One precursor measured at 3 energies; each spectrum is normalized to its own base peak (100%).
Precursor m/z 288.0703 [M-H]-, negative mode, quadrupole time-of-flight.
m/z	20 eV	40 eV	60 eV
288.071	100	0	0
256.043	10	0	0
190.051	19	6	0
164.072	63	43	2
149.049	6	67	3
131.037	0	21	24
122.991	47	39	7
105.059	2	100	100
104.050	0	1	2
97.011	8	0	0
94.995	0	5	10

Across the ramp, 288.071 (C15H14NO3S-) is the base peak at the low end and 105.059 (C7H7N-) at the high end.
Molecular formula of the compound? C15H15NO3S
Any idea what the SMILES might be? COC(=O)c1ccc(C)c(NC(=O)Cc2ccsc2)c1
